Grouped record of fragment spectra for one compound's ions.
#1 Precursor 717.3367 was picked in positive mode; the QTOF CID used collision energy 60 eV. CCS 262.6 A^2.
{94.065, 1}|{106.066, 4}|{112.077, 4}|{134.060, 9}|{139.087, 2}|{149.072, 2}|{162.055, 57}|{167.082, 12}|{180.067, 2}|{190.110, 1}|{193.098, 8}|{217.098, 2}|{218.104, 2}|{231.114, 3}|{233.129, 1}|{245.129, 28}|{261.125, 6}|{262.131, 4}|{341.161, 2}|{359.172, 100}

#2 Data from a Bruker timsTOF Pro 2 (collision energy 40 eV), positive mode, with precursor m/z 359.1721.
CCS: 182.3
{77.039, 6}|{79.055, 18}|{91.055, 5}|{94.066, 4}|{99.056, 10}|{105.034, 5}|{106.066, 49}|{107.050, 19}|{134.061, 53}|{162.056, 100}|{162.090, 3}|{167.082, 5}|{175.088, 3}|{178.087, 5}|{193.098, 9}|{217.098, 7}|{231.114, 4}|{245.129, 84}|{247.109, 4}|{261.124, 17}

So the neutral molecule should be 358.1647 from 717.3367 as [2M+H]+; 358.1648 from 359.1721 as [M+H]+.
{"formula": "C18H22N4O4", "fragments": "from the [M+H]+ precursor, 261.124 C14H17N2O3+, 245.129 C14H17N2O2+, 162.056 C9H8NO2+, 134.061 C8H8NO+, 106.066 C7H8N+", "smiles": "c1(OC2COCC2N(C)C(=O)c2cc(C3CC3)[nH]c(=O)c2)cnn(C)c1"}
